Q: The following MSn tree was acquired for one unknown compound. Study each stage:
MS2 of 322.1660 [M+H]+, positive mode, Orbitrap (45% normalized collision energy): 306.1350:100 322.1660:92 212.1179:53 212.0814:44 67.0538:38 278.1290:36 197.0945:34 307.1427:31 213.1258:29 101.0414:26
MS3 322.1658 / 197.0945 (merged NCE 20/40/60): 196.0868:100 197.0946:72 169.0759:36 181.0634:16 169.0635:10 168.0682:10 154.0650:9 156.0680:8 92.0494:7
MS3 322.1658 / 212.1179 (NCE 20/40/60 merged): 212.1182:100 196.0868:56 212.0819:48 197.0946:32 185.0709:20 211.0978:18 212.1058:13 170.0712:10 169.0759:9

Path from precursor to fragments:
C18H20N5O+, minus C6H9N2O gives C12H11N3+
C18H20N5O+, minus C5H6N2O gives C13H14N3+
{"formula": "C18H19N5O", "smiles": "Cc1ccc(Oc2ccc(Nc3cc(C(C)C)ncn3)cc2)nn1"}
